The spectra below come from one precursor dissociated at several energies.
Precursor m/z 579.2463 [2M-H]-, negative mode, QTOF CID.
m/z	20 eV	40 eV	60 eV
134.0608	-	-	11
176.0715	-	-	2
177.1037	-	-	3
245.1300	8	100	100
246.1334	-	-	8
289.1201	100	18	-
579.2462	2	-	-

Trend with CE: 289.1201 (C15H17N2O4-) dominant early, 245.1300 (C14H17N2O2-) dominant late.
Main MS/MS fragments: 289.1201 C15H17N2O4-; 245.1300 C14H17N2O2-; 134.0608 C8H8NO-. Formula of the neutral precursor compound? C15H18N2O4. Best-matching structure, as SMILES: O=C(O)C1(C(=O)N2CCN(c3cccc(O)c3)CC2)CC1. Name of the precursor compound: 1-[4-(3-hydroxyphenyl)piperazine-1-carbonyl]cyclopropane-1-carboxylic acid.
